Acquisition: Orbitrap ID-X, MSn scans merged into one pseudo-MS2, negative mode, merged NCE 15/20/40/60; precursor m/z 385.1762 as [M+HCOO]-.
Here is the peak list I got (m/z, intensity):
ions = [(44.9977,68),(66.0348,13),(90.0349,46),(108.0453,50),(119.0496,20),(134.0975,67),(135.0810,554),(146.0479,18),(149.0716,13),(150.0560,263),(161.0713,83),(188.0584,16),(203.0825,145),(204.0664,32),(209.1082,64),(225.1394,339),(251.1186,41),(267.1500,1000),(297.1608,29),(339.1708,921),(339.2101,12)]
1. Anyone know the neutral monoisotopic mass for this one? 340.1787
2. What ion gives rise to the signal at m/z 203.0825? C11H11N2O2-
3. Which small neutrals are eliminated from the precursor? CH2O2 (formic acid from the adduct) to 339.1708
4. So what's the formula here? C20H24N2O3
5. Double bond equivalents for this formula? 10
6. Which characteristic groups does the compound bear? amide; benzene ring
7. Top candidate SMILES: CC(=O)Nc1cccc(NC(=O)C(C)Oc2ccc(C(C)C)cc2)c1
